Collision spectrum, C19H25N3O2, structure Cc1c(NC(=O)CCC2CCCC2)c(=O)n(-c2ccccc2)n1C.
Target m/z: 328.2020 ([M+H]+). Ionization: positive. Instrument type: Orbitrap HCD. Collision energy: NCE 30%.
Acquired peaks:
    56.0492; 6
    83.0600; 21
    107.0851; 28
    125.0956; 18
    159.0913; 7
    187.0863; 10
    204.1129; 99
    310.1916; 100
